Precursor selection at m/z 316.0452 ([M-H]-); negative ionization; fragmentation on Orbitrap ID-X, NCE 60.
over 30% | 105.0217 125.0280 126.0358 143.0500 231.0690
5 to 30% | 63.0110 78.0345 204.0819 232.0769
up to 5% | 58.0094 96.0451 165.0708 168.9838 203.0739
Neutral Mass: 317.0522
Formula: C16H12FNO3S
Smiles: O=S(=O)(Nc1cccc(O)c1F)c1cccc2ccccc12
